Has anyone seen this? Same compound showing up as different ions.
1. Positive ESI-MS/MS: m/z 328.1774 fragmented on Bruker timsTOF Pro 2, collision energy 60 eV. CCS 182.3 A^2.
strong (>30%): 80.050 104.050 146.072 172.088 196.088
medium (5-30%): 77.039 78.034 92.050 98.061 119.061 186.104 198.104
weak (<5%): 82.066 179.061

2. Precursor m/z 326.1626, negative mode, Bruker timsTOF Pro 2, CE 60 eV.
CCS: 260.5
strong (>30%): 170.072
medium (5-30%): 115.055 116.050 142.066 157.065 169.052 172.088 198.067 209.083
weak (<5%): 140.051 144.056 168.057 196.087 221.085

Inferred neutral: 327.1701 from 328.1774 as [M+H]+; 327.1699 from 326.1626 as [M-H]-
formula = C17H21N5O2
fragments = from the [M+H]+ precursor, 196.088 C12H10N3+; 172.088 C10H10N3+; 146.072 C8H8N3+; 80.050 C5H6N+; 78.034 C5H4N+
smiles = O=C(CN1CC(O)CC1c1n[nH]c(-c2ccccc2)n1)NC1CC1
